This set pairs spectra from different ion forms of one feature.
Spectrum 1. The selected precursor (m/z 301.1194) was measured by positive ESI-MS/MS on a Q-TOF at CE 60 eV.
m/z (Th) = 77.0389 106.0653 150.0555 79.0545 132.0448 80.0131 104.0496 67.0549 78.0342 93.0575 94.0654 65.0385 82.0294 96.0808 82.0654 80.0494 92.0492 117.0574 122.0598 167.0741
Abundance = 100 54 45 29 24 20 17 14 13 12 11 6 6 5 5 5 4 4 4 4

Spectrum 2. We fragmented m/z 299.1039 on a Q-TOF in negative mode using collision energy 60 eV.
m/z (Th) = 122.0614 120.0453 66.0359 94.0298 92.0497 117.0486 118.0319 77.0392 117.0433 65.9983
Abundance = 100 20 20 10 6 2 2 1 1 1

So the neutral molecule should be 300.1121 from 301.1194 as [M+H]+, 300.1112 from 299.1039 as [M-H]-.
Question: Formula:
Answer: C16H16N2O4
Question: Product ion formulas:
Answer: from the [M+H]+ precursor, 150.0555 C8H8NO2+, 132.0448 C8H6NO+, 106.0653 C7H8N+, 79.0545 C6H7+, 77.0389 C6H5+
Question: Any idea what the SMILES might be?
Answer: O=C(O)CN(C(=O)c1noc2c1CCCC2)c1ccccc1
Question: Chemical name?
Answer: 2-[N-phenyl-1-(4,5,6,7-tetrahydro-1,2-benzoxazol-3-yl)formamido]acetic acid
